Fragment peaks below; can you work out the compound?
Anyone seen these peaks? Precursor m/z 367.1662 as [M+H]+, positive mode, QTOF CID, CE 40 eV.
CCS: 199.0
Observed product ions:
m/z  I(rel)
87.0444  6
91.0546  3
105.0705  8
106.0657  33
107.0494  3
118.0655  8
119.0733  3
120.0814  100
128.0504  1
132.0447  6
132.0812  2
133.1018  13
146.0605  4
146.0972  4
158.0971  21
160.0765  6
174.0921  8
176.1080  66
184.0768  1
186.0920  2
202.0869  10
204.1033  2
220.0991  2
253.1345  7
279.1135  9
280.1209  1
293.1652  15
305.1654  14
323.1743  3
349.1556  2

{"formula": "C21H22N2O4", "smiles": "CC(C)(C(=O)O)C(=O)Nc1ccc(CC(=O)N2CCc3ccccc32)cc1"}
